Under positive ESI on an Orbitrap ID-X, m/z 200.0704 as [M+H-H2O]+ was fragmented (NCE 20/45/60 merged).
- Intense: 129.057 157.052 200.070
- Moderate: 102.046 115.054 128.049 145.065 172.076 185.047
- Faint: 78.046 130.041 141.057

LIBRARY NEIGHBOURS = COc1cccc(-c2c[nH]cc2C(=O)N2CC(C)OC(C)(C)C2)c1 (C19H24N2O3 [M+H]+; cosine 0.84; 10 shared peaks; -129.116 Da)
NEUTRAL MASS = 217.0739
FORMULA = C12H11NO3
PRECURSOR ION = C12H10NO2+
NEUTRAL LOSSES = CH3 (a methyl radical) to 185.047, CO (carbon monoxide) to 172.076
SMILES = COc1cccc(-c2c[nH]cc2C(=O)O)c1
